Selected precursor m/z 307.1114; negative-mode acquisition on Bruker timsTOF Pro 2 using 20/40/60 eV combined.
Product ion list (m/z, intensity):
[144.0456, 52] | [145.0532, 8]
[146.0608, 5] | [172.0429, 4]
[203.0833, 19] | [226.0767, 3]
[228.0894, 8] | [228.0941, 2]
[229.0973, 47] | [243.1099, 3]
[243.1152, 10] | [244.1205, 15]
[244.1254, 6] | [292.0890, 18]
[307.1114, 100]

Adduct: [M-H]-
Formula: C15H20N2O3S
Smiles: COc1ccc2[nH]cc(CC(=O)NC(C)CS(C)=O)c2c1
